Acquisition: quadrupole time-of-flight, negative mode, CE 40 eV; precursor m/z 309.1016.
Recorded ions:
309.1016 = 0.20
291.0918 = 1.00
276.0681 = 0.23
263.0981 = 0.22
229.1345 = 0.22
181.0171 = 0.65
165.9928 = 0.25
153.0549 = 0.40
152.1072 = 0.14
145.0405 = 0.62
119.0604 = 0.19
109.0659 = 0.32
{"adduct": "[M-H]-", "formula": "C15H19ClN2O3", "smiles": "c1(Cl)ccc(C(C)NC(=O)C2CCC(C(=O)O)CC2)nc1", "name": "4-{[(1S)-1-(5-chloropyridin-2-yl)ethyl]carbamoyl}cyclohexane-1-carboxylic acid"}
